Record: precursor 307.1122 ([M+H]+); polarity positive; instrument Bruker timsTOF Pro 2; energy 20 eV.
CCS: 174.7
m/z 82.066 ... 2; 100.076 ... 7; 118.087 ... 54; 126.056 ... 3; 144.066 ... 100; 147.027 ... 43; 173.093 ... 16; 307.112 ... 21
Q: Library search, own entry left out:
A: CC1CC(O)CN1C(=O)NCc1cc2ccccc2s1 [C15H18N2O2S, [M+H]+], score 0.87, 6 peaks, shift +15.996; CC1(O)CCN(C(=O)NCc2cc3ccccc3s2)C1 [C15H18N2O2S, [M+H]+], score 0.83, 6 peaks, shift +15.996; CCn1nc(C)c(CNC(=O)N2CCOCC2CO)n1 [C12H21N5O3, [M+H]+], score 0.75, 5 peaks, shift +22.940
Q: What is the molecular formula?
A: C15H18N2O3S
Q: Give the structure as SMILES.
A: O=C(NCc1cc2ccccc2s1)N1CC(O)CC1CO
Q: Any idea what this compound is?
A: (2S,4S)-N-[(1-benzothiophen-2-yl)methyl]-4-hydroxy-2-(hydroxymethyl)pyrrolidine-1-carboxamide
